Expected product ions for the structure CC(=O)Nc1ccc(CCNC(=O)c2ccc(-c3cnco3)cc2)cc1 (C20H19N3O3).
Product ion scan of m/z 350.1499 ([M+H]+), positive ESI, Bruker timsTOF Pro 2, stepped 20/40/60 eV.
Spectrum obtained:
84.081 6
89.039 21 = C7H5+
103.055 6 = C8H7+
116.050 7 = C8H6N+
120.081 59 = C8H10N+
121.065 7
144.045 7 = C9H6NO+
151.076 6
162.092 16 = C10H12NO+
170.129 12
172.040 100 = C10H6NO2+
350.150 24 = C20H20N3O3+
CCS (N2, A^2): 181.3
